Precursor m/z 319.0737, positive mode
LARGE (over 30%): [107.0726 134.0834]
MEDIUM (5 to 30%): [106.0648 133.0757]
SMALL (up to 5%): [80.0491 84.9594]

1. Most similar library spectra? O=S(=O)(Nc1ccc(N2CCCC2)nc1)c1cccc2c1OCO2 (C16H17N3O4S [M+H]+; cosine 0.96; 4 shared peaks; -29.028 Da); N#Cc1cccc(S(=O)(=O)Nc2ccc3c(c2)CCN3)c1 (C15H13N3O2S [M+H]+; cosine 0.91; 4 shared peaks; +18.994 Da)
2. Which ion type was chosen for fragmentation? [M+H]+
3. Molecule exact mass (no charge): 318.0674
4. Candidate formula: C15H14N2O4S
5. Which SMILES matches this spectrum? O=S(=O)(Nc1cnc2c(c1)CCC2)c1cccc2c1OCO2
6. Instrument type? Orbitrap ID-X
7. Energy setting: 60% (normalized)
